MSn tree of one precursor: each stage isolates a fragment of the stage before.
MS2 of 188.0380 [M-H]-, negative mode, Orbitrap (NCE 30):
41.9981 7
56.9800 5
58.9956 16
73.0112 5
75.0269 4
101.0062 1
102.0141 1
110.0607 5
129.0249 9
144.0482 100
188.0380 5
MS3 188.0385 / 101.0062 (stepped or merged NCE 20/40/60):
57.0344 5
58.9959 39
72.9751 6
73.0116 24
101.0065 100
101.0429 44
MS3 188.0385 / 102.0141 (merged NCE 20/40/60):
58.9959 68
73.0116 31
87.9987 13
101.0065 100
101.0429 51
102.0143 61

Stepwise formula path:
C7H10NO3S-, minus C3H5NO2 gives C4H5OS-
C7H10NO3S-, minus C3H4NO2 gives C4H6OS-
Formula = C7H11NO3S
Smiles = CC1(C)SCC(C(=O)O)NC1=O
